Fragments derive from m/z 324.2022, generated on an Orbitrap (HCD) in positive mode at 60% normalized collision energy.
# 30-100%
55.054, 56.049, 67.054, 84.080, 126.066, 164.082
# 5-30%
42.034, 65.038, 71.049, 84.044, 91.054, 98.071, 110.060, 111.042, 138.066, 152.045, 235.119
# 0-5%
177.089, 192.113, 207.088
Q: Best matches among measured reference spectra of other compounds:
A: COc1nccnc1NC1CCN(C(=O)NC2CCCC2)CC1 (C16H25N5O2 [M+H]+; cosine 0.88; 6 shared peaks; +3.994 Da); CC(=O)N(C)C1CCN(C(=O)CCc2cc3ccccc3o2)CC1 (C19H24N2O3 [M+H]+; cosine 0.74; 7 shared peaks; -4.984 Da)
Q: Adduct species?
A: [M+H]+
Q: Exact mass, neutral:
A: 323.1957
Q: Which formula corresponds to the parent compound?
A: C15H25N5O3
Q: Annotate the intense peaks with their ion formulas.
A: 126.066 C5H8N3O+; 84.080 C5H10N+; 67.054 C5H7+
Q: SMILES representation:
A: COCCCNC(=O)N1CCC(Nc2nccnc2OC)CC1
Q: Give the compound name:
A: N-(3-METHOXYPROPYL)-4-[(3-METHOXYPYRAZIN-2-YL)AMINO]PIPERIDINE-1-CARBOXAMIDE
